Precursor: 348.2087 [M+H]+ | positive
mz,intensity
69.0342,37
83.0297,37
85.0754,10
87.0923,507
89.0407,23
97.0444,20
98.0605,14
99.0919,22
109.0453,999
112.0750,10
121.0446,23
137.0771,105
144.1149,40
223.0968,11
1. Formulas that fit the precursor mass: C19H26FN3O2 (+1.5 ppm), C14H27ClFN7 (+4.0 ppm), C17H25F4N3 (+8.5 ppm); 28 CHNOPSFCl formulas within 10 ppm
2. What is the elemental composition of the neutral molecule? C19H26FN3O2
3. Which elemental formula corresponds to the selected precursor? C19H27FN3O2+
4. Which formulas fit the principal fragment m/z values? 137.0771 C9H10F+; 109.0453 C7H6F+; 87.0923 C4H11N2+
5. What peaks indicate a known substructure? 109.0453 = fluorobenzyl
6. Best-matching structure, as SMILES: CC(C)(NCC(=O)N1CCN(C(=O)C2CC2)CC1)c1cccc(F)c1
7. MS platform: Bruker timsTOF Pro 2
8. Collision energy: 60 eV
9. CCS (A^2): 178.6
